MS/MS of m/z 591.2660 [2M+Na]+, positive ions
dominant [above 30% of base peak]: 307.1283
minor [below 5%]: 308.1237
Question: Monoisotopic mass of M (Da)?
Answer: 284.1386
Question: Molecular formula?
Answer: C14H16N6O
Question: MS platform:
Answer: Bruker timsTOF Pro 2
Question: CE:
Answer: 20 eV
Question: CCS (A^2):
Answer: 244.8
